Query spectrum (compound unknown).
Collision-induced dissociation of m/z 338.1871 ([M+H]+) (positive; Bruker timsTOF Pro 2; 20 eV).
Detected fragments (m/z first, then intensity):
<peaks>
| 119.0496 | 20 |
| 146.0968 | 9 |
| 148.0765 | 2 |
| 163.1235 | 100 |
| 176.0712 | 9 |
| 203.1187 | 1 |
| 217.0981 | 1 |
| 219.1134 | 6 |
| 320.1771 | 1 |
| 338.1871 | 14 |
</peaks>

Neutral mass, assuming [M+H]+: 338.1871 - 1.0073 = 337.1798 Da.
Of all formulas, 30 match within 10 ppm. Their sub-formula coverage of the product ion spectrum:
C17H24FN3O3 -1.0 ppm, 100%
C20H23N3O2 +2.4 ppm, 100%
C15H24ClN7 +4.9 ppm, 75%
C13H20FN9O +6.9 ppm, 89%
C17H27N3O2S -7.6 ppm, 99%
Result: C20H23N3O2 (+2.4 ppm, RDBE 11). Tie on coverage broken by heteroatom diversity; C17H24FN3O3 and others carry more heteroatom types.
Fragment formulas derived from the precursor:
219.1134 C12H15N2O2+, loss of C8H9N
176.0712 C10H10NO2+, loss of C10H14N2
163.1235 C10H15N2+, loss of C10H9NO2
146.0968 C10H12N+, loss of C10H12N2O2
119.0496 C8H7O+, loss of C12H17N3O
The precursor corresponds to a C20H23N3O2 species with structure Cc1ccccc1C(=O)NCC(=O)N1CCN(C)c2ccccc2C1.
